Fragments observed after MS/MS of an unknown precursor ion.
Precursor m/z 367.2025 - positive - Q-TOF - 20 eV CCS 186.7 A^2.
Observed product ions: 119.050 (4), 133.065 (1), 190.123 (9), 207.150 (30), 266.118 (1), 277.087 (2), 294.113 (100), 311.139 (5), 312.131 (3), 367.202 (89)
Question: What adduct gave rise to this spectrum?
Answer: [M+H]+
Question: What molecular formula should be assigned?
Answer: C22H26N2O3
Question: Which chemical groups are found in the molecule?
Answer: amide, benzene ring
Question: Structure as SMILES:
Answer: CCC(C)NC(=O)c1cccc(CNC(=O)C2COc3ccccc3C2)c1
Question: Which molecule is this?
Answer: N-({3-[(butan-2-yl)carbamoyl]phenyl}methyl)-3,4-dihydro-2H-1-benzopyran-3-carboxamide
